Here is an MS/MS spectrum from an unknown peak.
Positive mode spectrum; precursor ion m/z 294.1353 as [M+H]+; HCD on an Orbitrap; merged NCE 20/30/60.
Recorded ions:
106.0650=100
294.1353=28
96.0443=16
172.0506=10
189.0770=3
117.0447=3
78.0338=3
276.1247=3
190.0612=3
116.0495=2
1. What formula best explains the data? C16H15N5O
2. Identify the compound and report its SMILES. CC(NC(=O)c1cnn(-c2ccccc2)n1)c1ccccn1
